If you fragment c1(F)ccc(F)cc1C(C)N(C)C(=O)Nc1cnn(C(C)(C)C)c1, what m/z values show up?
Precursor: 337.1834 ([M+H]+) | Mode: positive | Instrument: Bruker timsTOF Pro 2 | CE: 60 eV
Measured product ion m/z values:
HIGH [30-100%]: [110.0353,101.0389,121.0452]
MID [5-30%]: [141.0513,82.0405,84.0561]
LOW [0-5%]: [129.0452,75.0234]
